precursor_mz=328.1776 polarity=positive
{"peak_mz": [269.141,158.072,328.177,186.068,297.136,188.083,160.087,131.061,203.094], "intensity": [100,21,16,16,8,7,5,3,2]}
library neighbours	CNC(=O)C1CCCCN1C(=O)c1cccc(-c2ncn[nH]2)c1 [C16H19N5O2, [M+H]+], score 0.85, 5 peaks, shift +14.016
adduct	[M+H]+
formula	C17H21N5O2
name	5-(1-methyl-1H-pyrazol-4-yl)-N-[1-(methylcarbamoyl)cyclopentyl]pyridine-3-carboxamide
smiles	n1(C)cc(-c2cncc(C(=O)NC3(C(=O)NC)CCCC3)c2)cn1
instrument	Bruker timsTOF Pro 2
collision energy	stepped 20/40/60 eV
ccs	188.6
